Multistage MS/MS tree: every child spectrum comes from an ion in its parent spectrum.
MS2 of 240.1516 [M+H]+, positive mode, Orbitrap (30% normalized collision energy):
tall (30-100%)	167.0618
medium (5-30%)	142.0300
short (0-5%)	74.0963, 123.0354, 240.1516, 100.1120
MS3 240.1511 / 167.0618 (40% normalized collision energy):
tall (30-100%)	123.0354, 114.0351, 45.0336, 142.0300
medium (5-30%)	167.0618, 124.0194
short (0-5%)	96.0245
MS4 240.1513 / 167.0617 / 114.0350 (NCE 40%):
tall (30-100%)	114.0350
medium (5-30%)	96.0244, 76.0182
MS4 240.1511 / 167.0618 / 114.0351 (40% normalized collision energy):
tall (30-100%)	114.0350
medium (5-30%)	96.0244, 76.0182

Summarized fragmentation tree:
C12H19FN3O+, minus C4H11N gives C8H8FN2O+, minus C3H3N gives C5H5FNO+
C12H19FN3O+, minus C4H11N gives C8H8FN2O+, minus C3H3N gives C5H5FNO+
{"formula": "C12H18FN3O", "smiles": "CCN(CC)CCNC(=O)c1ccc(F)cn1", "name": "Melanin probe-1"}
